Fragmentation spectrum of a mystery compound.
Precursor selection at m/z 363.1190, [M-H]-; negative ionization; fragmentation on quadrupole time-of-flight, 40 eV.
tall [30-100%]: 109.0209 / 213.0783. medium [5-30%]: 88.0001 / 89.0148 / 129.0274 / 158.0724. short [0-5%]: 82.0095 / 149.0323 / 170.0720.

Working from [M-H]-: M = 363.1190 + 1.0073 = 364.1263 Da.
Against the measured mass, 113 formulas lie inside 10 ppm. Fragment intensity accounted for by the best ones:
C16H15F3N6O +0.9 ppm, 100%
C15H22F2N2O4S -1.5 ppm, 100%
C18H21FN2O3S +1.6 ppm, 100%
C10H17FN8O6 +2.1 ppm, 95%
Candidate C16H15F3N6O preferred (+0.9 ppm, RDBE 11); candidates such as C15H22F2N2O4S achieve the same coverage only with more heteroatom kinds.
Fragments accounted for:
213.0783 C11H9N4O-, loss of C5H5F3N2
158.0724 C9H8N3-, loss of C7H6F3N3O
149.0323 C5H4F3N2-, loss of C11H10N4O
129.0274 C5H3F2N2-, loss of C11H11FN4O
109.0209 C5H2FN2-, loss of C11H12F2N4O
89.0148 C5HN2-, loss of C11H13F3N4O
Matched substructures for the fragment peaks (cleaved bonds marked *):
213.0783 *C(=O)NCCc1nc(-c2ccccc2)n[nH]1
158.0724 *Cc1nc(-c2ccccc2)n[nH]1
149.0323 *c1nn(C)cc1C(F)(F)F
This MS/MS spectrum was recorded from Cn1cc(C(F)(F)F)c(C(=O)NCCc2nc(-c3ccccc3)n[nH]2)n1, which has the formula C16H15F3N6O.
